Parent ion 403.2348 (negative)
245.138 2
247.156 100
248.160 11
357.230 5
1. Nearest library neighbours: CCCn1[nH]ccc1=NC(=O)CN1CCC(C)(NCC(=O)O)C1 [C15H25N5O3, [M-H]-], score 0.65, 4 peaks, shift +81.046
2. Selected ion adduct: [M+HCOO]-
3. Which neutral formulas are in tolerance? C20H30N4O2 (-0.8 ppm), C10H31FN10OS (-5.9 ppm), C18H29F3N4 (+6.0 ppm), C12H31FN6O5 (+7.3 ppm), C17H33F3O4 (+9.8 ppm); 23 CHNOPSFCl formulas within 10 ppm
4. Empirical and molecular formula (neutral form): C20H30N4O2
5. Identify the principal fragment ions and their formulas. 357.230 C20H29N4O2-; 247.156 C13H19N4O-
6. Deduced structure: CN(C)c1cc(CNC(=O)C2CCCN2C(=O)C2CCCCC2)ccn1
7. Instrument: Bruker timsTOF Pro 2
8. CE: 40 eV
9. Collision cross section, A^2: 208.6
